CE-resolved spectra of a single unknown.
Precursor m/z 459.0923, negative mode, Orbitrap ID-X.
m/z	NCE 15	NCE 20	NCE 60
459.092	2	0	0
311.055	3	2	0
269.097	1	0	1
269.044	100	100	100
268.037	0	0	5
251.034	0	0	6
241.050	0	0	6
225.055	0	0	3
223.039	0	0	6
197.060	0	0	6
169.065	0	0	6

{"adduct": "[M-H]-", "formula": "C22H20O11", "smiles": "c1ccccc1-c1cc(=O)c2c(O)c(O)c(OC3OC(C(=O)OC)C(O)C(O)C3O)cc2o1", "name": "Baicalin methyl ester", "reported_from": "Scutellaria baicalensis"}
